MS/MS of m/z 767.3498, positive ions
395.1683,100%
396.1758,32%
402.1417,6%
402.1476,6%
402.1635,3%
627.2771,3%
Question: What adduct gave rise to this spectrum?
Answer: [2M+Na]+
Question: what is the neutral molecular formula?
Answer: C19H24N4O4
Question: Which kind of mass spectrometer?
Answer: Bruker timsTOF Pro 2
Question: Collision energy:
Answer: 20 eV
Question: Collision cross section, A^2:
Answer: 265.5
